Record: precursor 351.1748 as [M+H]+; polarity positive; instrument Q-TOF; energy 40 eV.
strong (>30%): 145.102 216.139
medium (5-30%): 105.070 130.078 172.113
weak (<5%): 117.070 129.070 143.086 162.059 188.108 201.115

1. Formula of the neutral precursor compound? C18H26N2O3S
2. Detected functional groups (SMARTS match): amide, tertiary amine, benzene ring
3. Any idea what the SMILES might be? Cc1cc(C)cc(C2(C(=O)NCCN3CCS(=O)(=O)CC3)CC2)c1
4. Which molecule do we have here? 1-(3,5-dimethylphenyl)-N-[2-(1,1-dioxo-1lambda6-thiomorpholin-4-yl)ethyl]cyclopropane-1-carboxamide
